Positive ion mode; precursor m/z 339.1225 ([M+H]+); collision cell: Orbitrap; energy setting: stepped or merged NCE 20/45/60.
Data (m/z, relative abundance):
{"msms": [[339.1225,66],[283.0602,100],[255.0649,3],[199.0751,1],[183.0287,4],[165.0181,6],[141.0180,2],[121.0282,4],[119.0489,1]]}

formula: C20H18O5
class: Phenylpropanoids and polyketides / Isoflavonoids
smiles: CC1(C)CCc2c(cc3occ(-c4ccc(O)cc4)c(=O)c3c2O)O1
name: Dihydroalpinumisoflavone
reported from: Erythrina variegata
